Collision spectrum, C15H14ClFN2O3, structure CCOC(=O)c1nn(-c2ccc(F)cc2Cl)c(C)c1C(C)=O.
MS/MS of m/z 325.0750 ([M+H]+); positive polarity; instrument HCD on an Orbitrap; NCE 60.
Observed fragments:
strong (>30%): 43.0178 170.0167 174.0587 209.0275 279.0329
medium (5-30%): 156.9962 173.0509 182.0166
